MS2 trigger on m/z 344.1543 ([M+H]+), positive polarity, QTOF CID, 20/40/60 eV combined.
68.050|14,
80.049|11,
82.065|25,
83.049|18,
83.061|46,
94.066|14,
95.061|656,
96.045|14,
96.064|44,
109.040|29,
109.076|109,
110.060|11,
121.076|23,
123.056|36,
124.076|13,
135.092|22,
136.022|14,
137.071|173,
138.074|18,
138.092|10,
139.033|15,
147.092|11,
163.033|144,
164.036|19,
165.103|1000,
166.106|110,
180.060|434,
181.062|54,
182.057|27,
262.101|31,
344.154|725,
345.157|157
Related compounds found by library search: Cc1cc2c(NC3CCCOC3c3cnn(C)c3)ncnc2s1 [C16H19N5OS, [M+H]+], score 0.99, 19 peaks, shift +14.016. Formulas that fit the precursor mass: C17H21N5OS (+1.0 ppm), C14H22FN5O2S (-2.3 ppm), C10H26N5O4PS (+7.9 ppm), C11H21ClF3N7 (-8.4 ppm), C14H22ClF4N3 (+9.3 ppm); 50 CHNOPSFCl formulas within 10 ppm. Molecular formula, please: C17H21N5OS. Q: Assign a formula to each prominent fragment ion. 180.060 C8H10N3S+, 165.103 C9H13N2O+, 95.061 C5H7N2+. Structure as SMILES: Cc1nc(NC2CCCOC2c2cnn(C)c2)c2c(C)csc2n1.
